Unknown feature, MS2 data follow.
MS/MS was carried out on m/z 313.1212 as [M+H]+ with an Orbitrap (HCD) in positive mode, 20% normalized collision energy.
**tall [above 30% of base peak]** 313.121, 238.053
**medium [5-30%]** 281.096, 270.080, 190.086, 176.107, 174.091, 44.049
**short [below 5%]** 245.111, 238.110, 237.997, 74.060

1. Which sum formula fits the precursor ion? C14H21N2O4S+
2. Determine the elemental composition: C14H20N2O4S
3. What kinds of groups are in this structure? lactam, methoxy, sulfonamide, benzene ring
4. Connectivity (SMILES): COCCNS(=O)(=O)c1ccc(N2CCCCC2=O)cc1
